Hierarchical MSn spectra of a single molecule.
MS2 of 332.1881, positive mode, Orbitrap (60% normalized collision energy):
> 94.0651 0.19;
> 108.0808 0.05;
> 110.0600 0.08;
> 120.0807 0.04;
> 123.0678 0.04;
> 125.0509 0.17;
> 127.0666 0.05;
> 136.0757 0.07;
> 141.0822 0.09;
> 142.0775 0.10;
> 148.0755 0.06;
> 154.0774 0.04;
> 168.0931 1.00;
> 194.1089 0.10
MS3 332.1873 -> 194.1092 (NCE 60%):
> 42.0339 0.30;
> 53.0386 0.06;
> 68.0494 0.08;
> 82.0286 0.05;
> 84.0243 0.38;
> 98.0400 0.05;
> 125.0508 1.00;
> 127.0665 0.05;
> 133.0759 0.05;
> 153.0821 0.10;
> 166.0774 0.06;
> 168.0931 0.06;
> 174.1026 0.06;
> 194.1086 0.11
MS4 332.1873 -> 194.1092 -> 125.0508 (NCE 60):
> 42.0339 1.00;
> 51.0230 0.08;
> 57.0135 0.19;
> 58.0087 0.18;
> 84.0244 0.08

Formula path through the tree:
C17H23FN5O+ -(C7H10N2O)-> C10H13FN3+ -(C4H7N)-> C6H6FN2+
{"adduct": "[M+H]+", "formula": "C17H22FN5O", "smiles": "Cc1nc(C)nc(N2CCN(Cc3ccn(C)c(=O)c3)CC2)c1F"}
